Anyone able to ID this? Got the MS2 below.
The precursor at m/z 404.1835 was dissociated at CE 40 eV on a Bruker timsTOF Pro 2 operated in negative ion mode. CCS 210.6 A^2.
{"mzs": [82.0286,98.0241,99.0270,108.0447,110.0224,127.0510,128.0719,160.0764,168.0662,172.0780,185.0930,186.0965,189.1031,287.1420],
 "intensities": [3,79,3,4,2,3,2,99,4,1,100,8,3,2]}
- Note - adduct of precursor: [M+HCOO]-
- what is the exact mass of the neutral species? 359.1845
- List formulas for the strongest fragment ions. 185.0930 C8H13N2O3-; 160.0764 C10H10NO-; 98.0241 C4H4NO2-
- Annotate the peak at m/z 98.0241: C4H4NO2-
- Proposed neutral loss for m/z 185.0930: C12H13NO3
- Which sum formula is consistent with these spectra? C19H25N3O4
- List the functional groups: amide; lactam; methoxy; benzene ring; pyrrolidine
- Proposed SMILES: COCCN1CC(C(=O)N2CC(C(N)=O)C(c3ccccc3)C2)CC1=O
